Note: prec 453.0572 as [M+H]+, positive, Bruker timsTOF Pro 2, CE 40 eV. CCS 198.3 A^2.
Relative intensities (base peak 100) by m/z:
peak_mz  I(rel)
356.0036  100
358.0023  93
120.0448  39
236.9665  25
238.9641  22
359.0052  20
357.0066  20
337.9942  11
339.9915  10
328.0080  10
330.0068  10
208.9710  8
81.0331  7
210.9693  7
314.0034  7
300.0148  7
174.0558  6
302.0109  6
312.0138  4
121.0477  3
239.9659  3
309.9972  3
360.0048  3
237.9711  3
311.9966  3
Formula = C21H17BrN4O3
Smiles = c1(CNc2ccccc2C(=O)NCc2ccco2)cc(=O)n2cc(Br)ccc2n1
